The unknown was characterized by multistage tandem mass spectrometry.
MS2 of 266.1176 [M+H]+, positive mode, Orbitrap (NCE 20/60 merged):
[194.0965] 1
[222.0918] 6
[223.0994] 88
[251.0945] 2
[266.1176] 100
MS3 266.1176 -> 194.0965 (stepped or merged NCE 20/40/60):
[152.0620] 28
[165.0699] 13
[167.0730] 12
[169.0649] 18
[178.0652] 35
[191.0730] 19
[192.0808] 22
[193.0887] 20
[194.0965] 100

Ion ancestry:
C17H16NO2+ -(C3H4O2)-> C14H12N+
{"formula": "C17H15NO2", "smiles": "COc1ccc2c(-c3ccc(O)c(C)c3)ccnc2c1"}
